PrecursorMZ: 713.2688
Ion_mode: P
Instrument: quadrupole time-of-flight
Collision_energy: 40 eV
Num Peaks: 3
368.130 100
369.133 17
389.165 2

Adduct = [2M+Na]+
Formula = C17H17F2N5O
